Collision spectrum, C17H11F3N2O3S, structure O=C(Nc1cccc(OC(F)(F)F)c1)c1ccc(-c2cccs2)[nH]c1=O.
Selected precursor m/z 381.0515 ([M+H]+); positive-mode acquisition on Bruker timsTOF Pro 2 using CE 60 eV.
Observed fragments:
s [30-100%]: 120.008 / 121.011 / 148.022 / 204.011
m [5-30%]: 89.039 / 104.050 / 110.990 / 123.006 / 133.011 / 149.006 / 176.017 / 206.010
w [0-5%]: 110.006 / 132.045 / 134.020
CCS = 185.8
